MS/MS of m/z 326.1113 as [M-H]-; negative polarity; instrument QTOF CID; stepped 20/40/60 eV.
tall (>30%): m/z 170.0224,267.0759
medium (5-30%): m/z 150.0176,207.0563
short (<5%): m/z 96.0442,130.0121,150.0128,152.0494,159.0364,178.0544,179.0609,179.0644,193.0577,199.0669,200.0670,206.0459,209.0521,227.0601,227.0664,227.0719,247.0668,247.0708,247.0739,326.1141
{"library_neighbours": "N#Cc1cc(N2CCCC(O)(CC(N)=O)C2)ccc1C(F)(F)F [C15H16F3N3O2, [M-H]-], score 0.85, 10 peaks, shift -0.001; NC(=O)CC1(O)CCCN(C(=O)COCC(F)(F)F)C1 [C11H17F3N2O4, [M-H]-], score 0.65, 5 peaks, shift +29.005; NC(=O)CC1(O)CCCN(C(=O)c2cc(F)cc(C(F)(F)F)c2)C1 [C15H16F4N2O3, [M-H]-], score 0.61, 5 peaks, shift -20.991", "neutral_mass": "327.1195", "candidate_formulas": "C20H19ClFN (-1.3 ppm), C15H16F3N3O2 (-2.7 ppm), C11H18N7O3P (-7.0 ppm), C14H21ClF3NO2 (-8.3 ppm), C9H18F5N3O4 (-9.7 ppm); 53 CHNOPSFCl formulas within 10 ppm", "formula": "C15H16F3N3O2", "precursor_ion": "C15H15F3N3O2-", "fragments": "267.0759 C13H10F3N2O-; 247.0668 C13H9F2N2O-; 179.0609 C12H7N2-; 170.0224 C8H3F3N-", "smiles": "N#Cc1ccc(N2CCCC(O)(CC(N)=O)C2)c(C(F)(F)F)c1"}
